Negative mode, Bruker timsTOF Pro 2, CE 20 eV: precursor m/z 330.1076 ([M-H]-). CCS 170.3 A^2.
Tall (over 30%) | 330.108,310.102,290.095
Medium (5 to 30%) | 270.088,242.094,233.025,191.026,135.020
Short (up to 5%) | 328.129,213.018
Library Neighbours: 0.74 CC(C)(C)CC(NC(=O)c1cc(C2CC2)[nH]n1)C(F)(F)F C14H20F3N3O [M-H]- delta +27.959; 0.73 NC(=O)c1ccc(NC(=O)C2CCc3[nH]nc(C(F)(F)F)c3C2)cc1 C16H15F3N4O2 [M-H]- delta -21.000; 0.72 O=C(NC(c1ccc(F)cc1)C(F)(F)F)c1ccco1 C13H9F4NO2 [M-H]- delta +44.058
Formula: C14H16F3N3O3
Fragments: 310.102 C14H14F2N3O3-, 290.095 C14H13FN3O3-, 135.020 C6H3N2O2-
Smiles: CC(C)CN(CC(F)(F)F)C(=O)Cn1c(=O)oc2cccnc21
